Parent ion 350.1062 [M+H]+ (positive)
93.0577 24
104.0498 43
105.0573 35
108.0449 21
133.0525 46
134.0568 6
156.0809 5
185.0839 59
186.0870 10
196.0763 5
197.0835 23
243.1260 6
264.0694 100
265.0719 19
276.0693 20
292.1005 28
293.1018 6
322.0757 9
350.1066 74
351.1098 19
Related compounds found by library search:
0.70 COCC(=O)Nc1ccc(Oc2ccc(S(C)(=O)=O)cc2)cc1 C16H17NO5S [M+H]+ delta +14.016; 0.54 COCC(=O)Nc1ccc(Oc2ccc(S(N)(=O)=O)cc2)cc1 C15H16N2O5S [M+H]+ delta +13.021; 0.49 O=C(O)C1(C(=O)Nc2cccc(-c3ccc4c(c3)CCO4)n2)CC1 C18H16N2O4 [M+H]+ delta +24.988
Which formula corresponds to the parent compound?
C17H19NO5S
Determine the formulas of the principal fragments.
264.0694 C13H14NO3S+, 133.0525 C8H7NO+, 104.0498 C7H6N+
Total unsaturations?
9
Suggested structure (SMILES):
CCOCC(=O)Nc1ccc(Oc2ccc(S(C)(=O)=O)cc2)cc1
Instrument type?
Bruker timsTOF Pro 2
Energy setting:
20/40/60 eV combined
Collision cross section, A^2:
196.5
